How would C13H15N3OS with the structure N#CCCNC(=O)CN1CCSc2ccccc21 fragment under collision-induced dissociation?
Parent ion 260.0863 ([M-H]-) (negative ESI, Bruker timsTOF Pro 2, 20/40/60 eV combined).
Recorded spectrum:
mz,intensity
123.015,28
124.023,20
134.008,34
136.023,39
138.039,5
148.023,4
164.018,29
164.054,20
177.048,11
190.033,6
207.060,100
260.087,45
